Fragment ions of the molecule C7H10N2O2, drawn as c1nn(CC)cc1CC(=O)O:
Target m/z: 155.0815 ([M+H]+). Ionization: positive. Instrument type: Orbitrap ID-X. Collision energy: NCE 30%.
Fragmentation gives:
**major** 81.044 [C4H5N2+]	109.076 [C6H9N2+]	155.081 [C7H11N2O2+]
**moderate** 127.050 [C5H7N2O2+]
